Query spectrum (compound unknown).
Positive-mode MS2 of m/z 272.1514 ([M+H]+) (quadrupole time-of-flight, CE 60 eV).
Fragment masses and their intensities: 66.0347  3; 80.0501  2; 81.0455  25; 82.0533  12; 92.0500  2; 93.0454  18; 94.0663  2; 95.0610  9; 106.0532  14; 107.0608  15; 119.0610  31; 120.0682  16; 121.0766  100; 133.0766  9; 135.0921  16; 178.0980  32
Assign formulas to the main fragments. 178.0980 C9H12N3O+, 135.0921 C8H11N2+, 121.0766 C7H9N2+, 120.0682 C7H8N2+, 119.0610 C7H7N2+, 107.0608 C6H7N2+, 93.0454 C5H5N2+, 81.0455 C4H5N2+. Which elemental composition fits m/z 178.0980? C9H12N3O+. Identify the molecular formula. C14H17N5O. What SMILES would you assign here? Cc1cnc(C(=O)NCC2CCn3ccnc3C2)cn1.
